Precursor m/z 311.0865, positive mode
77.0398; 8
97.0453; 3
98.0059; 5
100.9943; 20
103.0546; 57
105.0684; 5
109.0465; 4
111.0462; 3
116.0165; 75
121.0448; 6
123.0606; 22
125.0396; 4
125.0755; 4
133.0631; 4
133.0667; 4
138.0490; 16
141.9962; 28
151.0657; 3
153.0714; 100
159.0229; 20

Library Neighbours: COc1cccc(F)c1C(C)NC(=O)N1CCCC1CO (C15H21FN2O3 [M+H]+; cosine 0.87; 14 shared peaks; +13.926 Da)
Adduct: [M+H]+
Formula: C14H15FN2O3S
Precursor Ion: C14H16FN2O3S+
Smiles: COc1cc(C(=O)NC(C)c2c(F)cccc2OC)sn1
Instrument: Bruker timsTOF Pro 2
Collision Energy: 40 eV
Ccs: 248.4
